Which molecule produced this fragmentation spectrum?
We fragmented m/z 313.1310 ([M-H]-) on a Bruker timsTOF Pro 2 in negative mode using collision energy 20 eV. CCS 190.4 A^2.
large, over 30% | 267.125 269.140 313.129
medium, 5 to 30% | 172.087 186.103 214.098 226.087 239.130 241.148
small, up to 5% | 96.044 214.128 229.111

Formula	C16H18N4O3
Groups	carboxylic acid, amide, benzene ring
Smiles	Cc1nc(C)n(-c2ccc(C(=O)N(CC(=O)O)C3CC3)cc2)n1
